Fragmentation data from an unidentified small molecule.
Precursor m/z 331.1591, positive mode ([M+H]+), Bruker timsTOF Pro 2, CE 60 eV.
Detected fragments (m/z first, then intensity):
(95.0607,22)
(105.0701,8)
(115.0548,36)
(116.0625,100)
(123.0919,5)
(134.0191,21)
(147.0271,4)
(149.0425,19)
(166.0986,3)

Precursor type [M+H]+; M(neutral) = 331.1591 - 1.0073 = 330.1518 Da.
Elemental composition C17H22N4OS (+1.2 ppm, RDBE 9), picked from 47 formulas within 10 ppm.
MS2 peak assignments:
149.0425 C9H9S+, loss of C8H14N4O
134.0191 C8H6S+, loss of C9H17N4O
116.0625 C9H8+, loss of C8H15N4OS
115.0548 C9H7+, loss of C8H16N4OS
95.0607 C5H7N2+, loss of C12H16N2OS
Possible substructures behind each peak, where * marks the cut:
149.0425 *C1CCSc2ccccc21
134.0191 *CCSc1ccccc1*
95.0607 *Cc1cn[nH]c1C
Annotated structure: 1-(3,4-dihydro-2H-1-benzothiopyran-4-yl)-3-[3-(5-methyl-1H-pyrazol-4-yl)propyl]urea (C17H22N4OS), C1(NC(=O)NCCCc2cn[nH]c2C)CCSc2ccccc21
